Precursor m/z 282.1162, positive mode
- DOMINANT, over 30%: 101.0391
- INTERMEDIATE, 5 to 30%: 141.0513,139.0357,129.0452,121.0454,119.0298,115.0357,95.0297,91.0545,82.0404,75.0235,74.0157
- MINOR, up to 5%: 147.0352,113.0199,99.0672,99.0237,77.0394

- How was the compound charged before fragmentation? [M+H]+
- Possible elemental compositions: C12H13F2N5O (+0.4 ppm), C10H19NO8 (-7.6 ppm), C6H15F4N5O3 (-7.8 ppm); 21 CHNOPSFCl formulas within 10 ppm
- What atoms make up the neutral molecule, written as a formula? C12H13F2N5O
- Identify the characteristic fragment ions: 91.0545 = benzyl/tropylium
- Can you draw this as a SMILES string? n1nc(CNC(N)=O)cn1C(C)c1ccc(F)c(F)c1
- Instrument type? Bruker timsTOF Pro 2
- Which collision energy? 60 eV
- CCS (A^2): 164.1
